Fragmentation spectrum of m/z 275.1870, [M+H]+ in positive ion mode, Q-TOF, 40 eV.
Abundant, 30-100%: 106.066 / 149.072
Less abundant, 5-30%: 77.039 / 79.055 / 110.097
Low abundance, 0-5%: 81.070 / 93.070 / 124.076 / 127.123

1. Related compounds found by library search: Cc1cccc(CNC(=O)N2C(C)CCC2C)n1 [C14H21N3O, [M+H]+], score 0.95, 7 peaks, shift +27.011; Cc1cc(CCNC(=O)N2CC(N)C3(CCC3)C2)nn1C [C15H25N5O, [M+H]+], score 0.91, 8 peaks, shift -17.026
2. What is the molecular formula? C15H22N4O
3. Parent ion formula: C15H23N4O+
4. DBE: 7
5. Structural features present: primary amine, urea, pyridine, pyrrolidine
6. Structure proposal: Cc1cccc(CNC(=O)N2CC(N)C3(CCC3)C2)n1
